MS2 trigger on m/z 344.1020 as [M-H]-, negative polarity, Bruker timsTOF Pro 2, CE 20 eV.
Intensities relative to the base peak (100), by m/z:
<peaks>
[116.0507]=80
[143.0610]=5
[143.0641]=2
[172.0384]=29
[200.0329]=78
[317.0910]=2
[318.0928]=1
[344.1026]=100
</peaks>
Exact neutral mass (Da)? 345.1089. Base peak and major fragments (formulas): 200.0329 C9H5F3NO-, 172.0384 C8H5F3N-, 143.0610 C9H7N2-, 116.0507 C8H6N-. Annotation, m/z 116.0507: C8H6N-. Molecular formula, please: C18H14F3N3O. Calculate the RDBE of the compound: 12. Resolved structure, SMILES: O=C(NCc1cccc(C(F)(F)F)c1)c1ccccc1-n1cccn1.
